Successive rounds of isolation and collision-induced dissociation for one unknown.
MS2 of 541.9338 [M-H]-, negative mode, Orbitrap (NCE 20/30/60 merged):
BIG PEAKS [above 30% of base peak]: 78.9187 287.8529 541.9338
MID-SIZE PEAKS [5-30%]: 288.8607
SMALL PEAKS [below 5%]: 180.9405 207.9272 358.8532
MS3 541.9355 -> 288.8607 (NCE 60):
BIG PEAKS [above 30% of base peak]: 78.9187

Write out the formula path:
C22H14Br2N3O4- -(C15H11NO3)-> C7H3Br2N2O-
Molecular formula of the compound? C22H15Br2N3O4
Structure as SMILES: O=C(NCc1ccc(Oc2ccccc2)cc1)c1nc(-c2cc(Br)c(O)c(Br)c2)no1
